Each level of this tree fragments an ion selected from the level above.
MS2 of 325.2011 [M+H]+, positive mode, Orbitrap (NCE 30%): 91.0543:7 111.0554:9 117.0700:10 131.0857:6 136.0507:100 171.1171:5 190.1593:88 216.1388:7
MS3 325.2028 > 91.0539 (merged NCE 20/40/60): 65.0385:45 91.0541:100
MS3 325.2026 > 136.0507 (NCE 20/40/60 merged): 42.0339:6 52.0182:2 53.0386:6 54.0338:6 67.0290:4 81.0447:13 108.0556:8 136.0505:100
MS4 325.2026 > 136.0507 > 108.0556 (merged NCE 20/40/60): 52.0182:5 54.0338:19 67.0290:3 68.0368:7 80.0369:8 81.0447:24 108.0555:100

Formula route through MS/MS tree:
C19H25N4O+ -(C12H18N4O)-> C7H7+
C19H25N4O+ -(C13H19N)-> C6H6N3O+ -(CO)-> C5H6N3+
1. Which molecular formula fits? C19H24N4O
2. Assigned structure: Cc1nnccc1NC(=O)N1CCC(CCc2ccccc2)CC1
